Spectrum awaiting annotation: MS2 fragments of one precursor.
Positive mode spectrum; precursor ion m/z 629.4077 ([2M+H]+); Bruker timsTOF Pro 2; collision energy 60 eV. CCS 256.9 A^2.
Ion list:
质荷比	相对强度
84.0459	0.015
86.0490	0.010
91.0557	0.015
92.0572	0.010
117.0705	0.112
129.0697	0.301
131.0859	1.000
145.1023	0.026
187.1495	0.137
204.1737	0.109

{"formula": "C19H26N2O2", "name": "N-{cyclopropyl[4-(2-methylpropyl)phenyl]methyl}-5-oxopyrrolidine-2-carboxamide", "smiles": "CC(C)Cc1ccc(C(NC(=O)C2CCC(=O)N2)C2CC2)cc1"}
